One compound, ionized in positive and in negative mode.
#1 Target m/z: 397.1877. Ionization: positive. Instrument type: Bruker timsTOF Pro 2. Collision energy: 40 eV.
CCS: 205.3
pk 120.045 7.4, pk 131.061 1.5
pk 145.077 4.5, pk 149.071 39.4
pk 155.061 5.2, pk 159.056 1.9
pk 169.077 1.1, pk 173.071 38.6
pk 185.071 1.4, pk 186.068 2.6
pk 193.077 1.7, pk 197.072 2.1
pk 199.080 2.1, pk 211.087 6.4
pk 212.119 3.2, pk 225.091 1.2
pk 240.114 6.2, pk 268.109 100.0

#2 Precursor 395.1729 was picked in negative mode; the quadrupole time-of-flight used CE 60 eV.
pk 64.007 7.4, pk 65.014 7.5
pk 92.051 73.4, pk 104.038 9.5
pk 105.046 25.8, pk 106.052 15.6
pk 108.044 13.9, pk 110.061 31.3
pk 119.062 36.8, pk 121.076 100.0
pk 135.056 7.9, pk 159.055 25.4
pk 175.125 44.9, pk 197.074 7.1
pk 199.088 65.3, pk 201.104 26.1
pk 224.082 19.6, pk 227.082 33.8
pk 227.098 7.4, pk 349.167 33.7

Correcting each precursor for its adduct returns 396.1804 from 397.1877 as [M+H]+; 396.1802 from 395.1729 as [M-H]-.
{"formula": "C21H24N4O4", "fragments": "from the [M-H]- precursor, 199.088 C12H11N2O-; 175.125 C11H15N2-; 121.076 C7H9N2-; 119.062 C7H7N2-; 92.051 C6H6N-", "smiles": "Cn1nc(C(=O)Nc2cccc(C(=O)N3CCCCC3C(=O)O)c2)cc1C1CC1"}
